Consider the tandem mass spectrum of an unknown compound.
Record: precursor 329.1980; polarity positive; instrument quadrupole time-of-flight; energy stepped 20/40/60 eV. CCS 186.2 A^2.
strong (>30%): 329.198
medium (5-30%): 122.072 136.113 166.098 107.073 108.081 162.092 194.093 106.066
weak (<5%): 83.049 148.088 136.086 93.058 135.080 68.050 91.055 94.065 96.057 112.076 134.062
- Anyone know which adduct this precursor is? [M+H]+
- Which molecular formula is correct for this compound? C18H24N4O2
- In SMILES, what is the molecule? C1(c2nnc(CC(=O)N(CC)c3ccccc3C)[nH]2)CCOCC1
- Compound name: N-ethyl-N-(2-methylphenyl)-2-[5-(oxan-4-yl)-4H-1,2,4-triazol-3-yl]acetamide
